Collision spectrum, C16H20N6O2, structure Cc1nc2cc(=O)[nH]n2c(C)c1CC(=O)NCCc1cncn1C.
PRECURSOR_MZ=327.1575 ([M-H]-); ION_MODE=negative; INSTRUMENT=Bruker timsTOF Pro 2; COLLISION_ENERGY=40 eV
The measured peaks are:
{"peak_list": [[176.0823,1.00],[121.0772,0.53],[148.0874,0.32],[161.0624,0.28],[158.0732,0.14],[312.1304,0.10],[327.1589,0.07]]}
Collision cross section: 175.4
